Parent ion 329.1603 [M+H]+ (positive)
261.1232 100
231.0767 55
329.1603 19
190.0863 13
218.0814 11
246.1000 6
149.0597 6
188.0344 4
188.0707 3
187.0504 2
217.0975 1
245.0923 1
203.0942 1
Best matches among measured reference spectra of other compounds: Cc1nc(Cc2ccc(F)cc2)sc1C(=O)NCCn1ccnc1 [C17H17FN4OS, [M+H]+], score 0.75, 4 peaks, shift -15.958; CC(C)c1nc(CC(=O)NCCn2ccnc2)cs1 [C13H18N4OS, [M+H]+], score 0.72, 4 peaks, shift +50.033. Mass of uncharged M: 328.1535. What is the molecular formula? C17H20N4O3. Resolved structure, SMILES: c1(OC)ccc(OC)c2c1cc(C(=O)NCCn1ccnc1)n2C. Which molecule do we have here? N-[2-(1H-imidazol-1-yl)ethyl]-4,7-dimethoxy-1-methyl-1H-indole-2-carboxamide. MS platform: Orbitrap ID-X. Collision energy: merged NCE 15/20/30/60.
